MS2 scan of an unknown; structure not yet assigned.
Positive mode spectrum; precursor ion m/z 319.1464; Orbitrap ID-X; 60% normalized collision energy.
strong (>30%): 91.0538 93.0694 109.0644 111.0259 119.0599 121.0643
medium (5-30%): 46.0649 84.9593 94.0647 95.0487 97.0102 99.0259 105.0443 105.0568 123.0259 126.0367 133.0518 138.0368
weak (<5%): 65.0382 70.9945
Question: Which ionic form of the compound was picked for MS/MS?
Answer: [M+H]+
Question: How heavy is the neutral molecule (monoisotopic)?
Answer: 318.1402
Question: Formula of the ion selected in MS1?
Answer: C17H23N2O2S+
Question: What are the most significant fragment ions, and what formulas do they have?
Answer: 121.0643 C8H9O+, 111.0259 C6H7S+, 109.0644 C7H9O+, 93.0694 C7H9+, 91.0538 C7H7+
Question: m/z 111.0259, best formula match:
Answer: C6H7S+
Question: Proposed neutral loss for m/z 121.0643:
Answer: C9H14N2OS
Question: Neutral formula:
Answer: C17H22N2O2S
Question: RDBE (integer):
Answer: 8
Question: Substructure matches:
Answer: amide, tertiary amine, benzene ring, thiophene
Question: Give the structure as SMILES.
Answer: Cc1ccccc1OCC(=O)NCC(c1cccs1)N(C)C
